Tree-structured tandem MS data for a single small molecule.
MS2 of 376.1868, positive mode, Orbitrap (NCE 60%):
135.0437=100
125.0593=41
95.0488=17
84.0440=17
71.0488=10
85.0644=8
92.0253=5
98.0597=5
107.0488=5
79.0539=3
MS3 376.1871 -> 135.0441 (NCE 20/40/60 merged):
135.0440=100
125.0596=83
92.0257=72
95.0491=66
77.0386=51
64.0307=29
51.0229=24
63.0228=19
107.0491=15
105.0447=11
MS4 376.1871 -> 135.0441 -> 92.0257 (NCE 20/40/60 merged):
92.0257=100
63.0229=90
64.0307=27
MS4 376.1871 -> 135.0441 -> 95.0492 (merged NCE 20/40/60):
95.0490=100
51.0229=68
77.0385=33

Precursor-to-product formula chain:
C19H26N3O5+ -(C11H19N3O3)-> C8H7O2+ -(C2H3O)-> C6H4O+
C19H26N3O5+ -(C11H19N3O3)-> C8H7O2+ -(C2O)-> C6H7O+
PRECURSOR_TYPE:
[M+H]+
From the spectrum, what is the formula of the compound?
C19H25N3O5
Identify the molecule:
2-[(3-methoxyphenyl)formamido]-N-[6-oxo-2-(oxolan-2-yl)piperidin-3-yl]acetamide
Best-matching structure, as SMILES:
COc1cccc(C(=O)NCC(=O)NC2CCC(=O)NC2C2CCCO2)c1
